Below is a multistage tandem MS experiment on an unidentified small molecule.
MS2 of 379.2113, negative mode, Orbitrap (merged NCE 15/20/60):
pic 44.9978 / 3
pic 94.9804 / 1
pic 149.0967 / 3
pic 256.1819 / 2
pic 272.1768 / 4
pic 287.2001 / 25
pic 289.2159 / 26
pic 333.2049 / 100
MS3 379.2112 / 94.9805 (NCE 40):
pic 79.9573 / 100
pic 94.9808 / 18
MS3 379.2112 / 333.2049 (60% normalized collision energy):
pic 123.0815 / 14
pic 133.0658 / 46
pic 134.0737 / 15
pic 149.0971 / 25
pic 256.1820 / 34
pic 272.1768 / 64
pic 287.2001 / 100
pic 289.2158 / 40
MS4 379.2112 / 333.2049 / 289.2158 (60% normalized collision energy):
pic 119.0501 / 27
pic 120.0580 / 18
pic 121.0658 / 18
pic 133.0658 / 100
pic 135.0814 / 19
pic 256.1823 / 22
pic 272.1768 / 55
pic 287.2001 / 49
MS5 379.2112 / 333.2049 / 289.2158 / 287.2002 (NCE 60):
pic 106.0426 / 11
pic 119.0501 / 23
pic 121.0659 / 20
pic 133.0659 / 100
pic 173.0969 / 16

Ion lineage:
C21H31O6-, minus CH2O2 gives C20H29O4-, minus CO2 gives C19H29O2-, minus H2 gives C19H27O2-
Question: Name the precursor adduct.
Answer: [M+HCOO]-
Question: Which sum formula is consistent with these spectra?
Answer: C20H30O4
Question: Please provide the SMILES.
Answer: CC1C2=CC(=O)OC2(O)CC2C1CCC1C(C)(C)CCC(O)C21C
